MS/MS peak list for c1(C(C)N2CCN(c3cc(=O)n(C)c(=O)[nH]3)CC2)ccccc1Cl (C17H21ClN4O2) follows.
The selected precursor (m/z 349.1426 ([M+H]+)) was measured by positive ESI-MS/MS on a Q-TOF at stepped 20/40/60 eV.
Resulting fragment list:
ProductMz, INTENSITY
77.040, 122
103.055, 530
111.056, 36
137.072, 52
139.032, 961
154.098, 26
168.078, 110
180.078, 26
194.093, 135
211.120, 999
349.144, 498
